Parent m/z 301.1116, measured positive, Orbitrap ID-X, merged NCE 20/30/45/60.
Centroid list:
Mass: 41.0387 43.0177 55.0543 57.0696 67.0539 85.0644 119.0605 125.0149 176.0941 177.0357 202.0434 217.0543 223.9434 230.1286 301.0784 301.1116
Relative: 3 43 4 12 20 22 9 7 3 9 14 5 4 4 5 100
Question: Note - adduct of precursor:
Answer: [M+H]+
Question: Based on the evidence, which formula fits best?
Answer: C15H16N4OS
Question: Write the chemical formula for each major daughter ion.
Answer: 230.1286 C13H16N3O+, 217.0543 C10H9N4S+, 202.0434 C10H8N3S+, 85.0644 C5H9O+, 67.0539 C5H7+, 57.0696 C4H9+, 55.0543 C4H7+, 43.0177 C2H3O+
Question: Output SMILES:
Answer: N#CCSc1nc(NCC2CCCO2)c2ccccc2n1
